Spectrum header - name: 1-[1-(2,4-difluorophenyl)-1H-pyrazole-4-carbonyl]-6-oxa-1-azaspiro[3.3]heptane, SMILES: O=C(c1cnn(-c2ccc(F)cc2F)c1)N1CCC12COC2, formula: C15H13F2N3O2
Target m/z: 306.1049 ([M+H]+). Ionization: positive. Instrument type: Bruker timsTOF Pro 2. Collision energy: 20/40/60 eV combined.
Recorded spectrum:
113.020 10
120.025 6
125.020 10
132.025 6
140.031 32
151.035 9
152.031 27
159.036 6
179.042 11
180.026 8
193.058 15
206.053 23
207.037 100
248.064 39
278.074 48
306.106 94
CCS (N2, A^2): 167.5
